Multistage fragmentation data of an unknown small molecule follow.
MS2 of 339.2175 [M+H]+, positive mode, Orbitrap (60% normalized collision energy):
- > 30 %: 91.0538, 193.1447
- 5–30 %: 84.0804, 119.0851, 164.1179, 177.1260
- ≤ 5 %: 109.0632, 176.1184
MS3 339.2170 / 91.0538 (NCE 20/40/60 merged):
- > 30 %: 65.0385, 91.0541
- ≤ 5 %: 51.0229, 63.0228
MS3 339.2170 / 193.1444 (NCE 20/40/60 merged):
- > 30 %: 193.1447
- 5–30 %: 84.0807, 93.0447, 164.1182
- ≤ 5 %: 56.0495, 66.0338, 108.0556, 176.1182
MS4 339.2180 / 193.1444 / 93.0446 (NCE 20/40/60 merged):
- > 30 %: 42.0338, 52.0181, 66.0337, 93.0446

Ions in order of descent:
C20H27N4O+, minus C13H20N4O gives C7H7+
C20H27N4O+, minus C10H10O gives C10H17N4+, minus C5H12N2 gives C5H5N2+
FORMULA: C20H26N4O
SMILES: CCC(C(=O)NCc1nccc(N2CCCCC2)n1)c1ccccc1
